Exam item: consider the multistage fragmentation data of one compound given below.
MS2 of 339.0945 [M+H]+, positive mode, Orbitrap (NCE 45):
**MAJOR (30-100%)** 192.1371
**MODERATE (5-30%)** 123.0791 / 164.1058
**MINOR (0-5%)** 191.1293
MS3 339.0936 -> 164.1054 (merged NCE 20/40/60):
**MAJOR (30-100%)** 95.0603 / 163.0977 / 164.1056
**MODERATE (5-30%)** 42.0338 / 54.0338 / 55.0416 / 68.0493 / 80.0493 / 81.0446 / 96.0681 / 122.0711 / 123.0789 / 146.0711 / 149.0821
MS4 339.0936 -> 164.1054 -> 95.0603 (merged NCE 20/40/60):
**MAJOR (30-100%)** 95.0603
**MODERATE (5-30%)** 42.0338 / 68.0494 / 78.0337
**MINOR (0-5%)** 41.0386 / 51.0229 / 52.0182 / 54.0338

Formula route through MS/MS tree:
C14H19N4O2S2+ -(C6H7O2S2)-> C8H12N4+
{"formula": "C14H18N4O2S2", "smiles": "Cc1nc(N2CCCC2)nc(C)c1NS(=O)(=O)c1cccs1"}
